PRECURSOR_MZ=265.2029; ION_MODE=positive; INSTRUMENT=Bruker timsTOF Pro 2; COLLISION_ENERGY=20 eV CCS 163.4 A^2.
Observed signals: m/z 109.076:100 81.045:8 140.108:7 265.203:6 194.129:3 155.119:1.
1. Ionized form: [M+H]+
2. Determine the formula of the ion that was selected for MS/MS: C14H25N4O+
3. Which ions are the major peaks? 140.108 C8H14NO+; 109.076 C6H9N2+; 81.045 C4H5N2+
4. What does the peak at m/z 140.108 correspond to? C8H14NO+
5. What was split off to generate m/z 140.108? C6H11N3
6. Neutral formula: C14H24N4O
7. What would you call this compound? 1-{4-[(1-ethyl-1H-pyrazol-5-yl)methyl]-3,3-dimethylpiperazin-1-yl}ethan-1-one
8. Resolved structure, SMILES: CCn1nccc1CN1CCN(C(C)=O)CC1(C)C
